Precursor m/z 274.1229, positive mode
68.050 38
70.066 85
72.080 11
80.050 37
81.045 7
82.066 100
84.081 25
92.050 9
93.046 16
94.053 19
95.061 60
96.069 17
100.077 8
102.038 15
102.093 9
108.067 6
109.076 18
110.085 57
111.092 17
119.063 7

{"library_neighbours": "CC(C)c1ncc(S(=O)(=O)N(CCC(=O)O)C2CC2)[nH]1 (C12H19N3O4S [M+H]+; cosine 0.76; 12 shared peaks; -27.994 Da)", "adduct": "[M+H]+", "formula": "C11H19N3O3S", "fragments": "110.085 C6H10N2+, 95.061 C5H7N2+, 82.066 C5H8N+, 70.066 C4H8N+, 68.050 C4H6N+", "groups": "alcohol, sulfonamide, imidazole", "smiles": "CC(C)c1nc(S(=O)(=O)N(CCO)C2CC2)c[nH]1", "name": "N-cyclopropyl-N-(2-hydroxyethyl)-2-(propan-2-yl)-1H-imidazole-4-sulfonamide", "instrument": "Bruker timsTOF Pro 2", "collision_energy": "60 eV", "ccs": "157.5"}
